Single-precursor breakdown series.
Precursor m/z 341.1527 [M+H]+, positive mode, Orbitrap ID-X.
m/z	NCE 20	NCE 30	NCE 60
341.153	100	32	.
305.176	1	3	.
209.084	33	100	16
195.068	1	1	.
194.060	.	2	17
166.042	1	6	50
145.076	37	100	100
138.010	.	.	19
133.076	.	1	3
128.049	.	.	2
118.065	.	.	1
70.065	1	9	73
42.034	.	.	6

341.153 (C19H22ClN4+) dominates at low energy and 145.076 (C9H9N2+) at high energy.
{"fragments": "209.084 C11H14ClN2+, 194.060 C10H11ClN2+, 166.042 C9H9ClN+, 145.076 C9H9N2+, 138.010 C7H5ClN+, 70.065 C4H8N+", "formula": "C19H21ClN4", "smiles": "Cn1c(CN2CCN(c3cccc(Cl)c3)CC2)nc2ccccc21"}
